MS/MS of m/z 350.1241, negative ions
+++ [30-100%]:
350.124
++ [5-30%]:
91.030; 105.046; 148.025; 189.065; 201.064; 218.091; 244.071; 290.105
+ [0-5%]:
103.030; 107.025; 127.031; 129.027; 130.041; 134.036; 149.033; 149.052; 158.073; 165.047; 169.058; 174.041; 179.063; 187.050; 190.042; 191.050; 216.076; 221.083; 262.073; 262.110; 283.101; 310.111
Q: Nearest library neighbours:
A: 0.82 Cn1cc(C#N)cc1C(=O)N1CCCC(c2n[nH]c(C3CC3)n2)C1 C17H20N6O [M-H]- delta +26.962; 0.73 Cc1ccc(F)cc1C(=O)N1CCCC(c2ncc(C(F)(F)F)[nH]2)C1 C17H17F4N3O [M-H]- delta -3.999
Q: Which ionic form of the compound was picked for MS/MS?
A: [M-H]-
Q: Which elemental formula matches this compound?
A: C16H16F3N5O
Q: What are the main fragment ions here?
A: 244.071 C10H9F3N3O-; 201.064 C9H8F3N2-; 105.046 C6H5N2-
Q: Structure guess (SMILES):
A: c1c(C#N)cn(C)c1C(=O)N1CCCC(c2ncc(C(F)(F)F)[nH]2)C1
Q: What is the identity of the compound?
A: 1-methyl-5-{3-[5-(trifluoromethyl)-1H-imidazol-2-yl]piperidine-1-carbonyl}-1H-pyrrole-3-carbonitrile
Q: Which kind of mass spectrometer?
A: Bruker timsTOF Pro 2
Q: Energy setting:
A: 40 eV
Q: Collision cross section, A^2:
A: 173.8
